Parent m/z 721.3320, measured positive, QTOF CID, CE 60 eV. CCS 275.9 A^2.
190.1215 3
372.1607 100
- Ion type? [2M+Na]+
- Assigned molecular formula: C19H27NO3S
- What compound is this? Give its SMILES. CC(C)C1CCCN1C(=O)CCS(=O)(=O)c1ccc2c(c1)CCC2
